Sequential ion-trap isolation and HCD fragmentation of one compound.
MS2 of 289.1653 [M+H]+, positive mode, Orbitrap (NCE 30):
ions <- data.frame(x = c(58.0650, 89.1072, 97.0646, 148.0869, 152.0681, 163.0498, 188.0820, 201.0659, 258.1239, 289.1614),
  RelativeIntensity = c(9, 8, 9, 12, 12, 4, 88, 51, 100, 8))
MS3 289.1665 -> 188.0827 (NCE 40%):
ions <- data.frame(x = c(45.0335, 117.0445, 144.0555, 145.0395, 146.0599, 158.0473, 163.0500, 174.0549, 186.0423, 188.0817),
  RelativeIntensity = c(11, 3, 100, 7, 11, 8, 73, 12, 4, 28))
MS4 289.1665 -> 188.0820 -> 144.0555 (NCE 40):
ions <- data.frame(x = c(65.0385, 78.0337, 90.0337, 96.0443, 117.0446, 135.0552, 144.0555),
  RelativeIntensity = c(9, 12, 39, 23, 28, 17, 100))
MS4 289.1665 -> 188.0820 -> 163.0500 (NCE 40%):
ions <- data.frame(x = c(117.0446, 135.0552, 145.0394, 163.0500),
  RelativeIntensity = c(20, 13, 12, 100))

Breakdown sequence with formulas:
C15H21N4O2+ -(C5H11NO)-> C10H10N3O+ -(C2H4O)-> C8H6N3+
formula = C15H20N4O2
smiles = CNCCN(C)C(=O)c1cn[nH]c1-c1ccc(OC)cc1
